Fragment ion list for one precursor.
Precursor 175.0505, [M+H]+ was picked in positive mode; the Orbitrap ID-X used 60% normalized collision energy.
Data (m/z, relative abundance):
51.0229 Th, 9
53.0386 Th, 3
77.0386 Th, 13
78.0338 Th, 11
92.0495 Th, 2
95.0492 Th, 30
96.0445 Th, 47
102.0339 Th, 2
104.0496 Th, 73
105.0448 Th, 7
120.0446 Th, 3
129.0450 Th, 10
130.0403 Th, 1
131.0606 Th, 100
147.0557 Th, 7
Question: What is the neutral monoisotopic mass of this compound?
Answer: 174.0429
Question: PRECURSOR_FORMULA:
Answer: C9H7N2O2+
Question: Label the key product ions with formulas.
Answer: 147.0557 C8H7N2O+; 131.0606 C8H7N2+; 129.0450 C8H5N2+
Question: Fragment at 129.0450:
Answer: C8H5N2+
Question: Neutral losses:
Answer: CO (carbon monoxide) to 147.0557, CO2 (carbon dioxide) to 131.0606, CH2O2 (formic acid (or H2O + CO)) to 129.0450
Question: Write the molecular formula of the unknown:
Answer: C9H6N2O2
Question: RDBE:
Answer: 8
Question: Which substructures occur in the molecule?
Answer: carboxylic acid, pyridine
Question: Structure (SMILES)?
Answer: O=C(O)c1ccc2ccncc2n1
Question: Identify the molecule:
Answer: 1,7-NAPHTHYRIDINE-2-CARBOXYLIC ACID
